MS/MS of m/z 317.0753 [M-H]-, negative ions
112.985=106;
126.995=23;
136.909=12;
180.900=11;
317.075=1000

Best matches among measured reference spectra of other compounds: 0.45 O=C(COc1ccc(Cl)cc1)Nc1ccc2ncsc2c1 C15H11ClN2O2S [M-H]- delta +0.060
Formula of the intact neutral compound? C19H14N2OS
Report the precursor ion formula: C19H13N2OS-
Instrument: Orbitrap ID-X
CE: 20% (normalized)
